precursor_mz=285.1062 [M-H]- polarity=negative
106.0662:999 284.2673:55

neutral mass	286.1140
formula	C16H18N2OS
fragments	106.0662 C7H8N-
groups	amide, thioether, benzene ring, pyridine
smiles	CSc1ccc(CNC(=O)Cc2ccncc2C)cc1
instrument	Bruker timsTOF Pro 2
collision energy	20 eV
ccs	183.6
